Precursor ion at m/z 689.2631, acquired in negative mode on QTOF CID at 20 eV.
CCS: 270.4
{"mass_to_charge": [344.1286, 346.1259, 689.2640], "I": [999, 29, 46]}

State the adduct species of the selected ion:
[2M-H]-
From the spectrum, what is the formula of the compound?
C17H20ClN5O
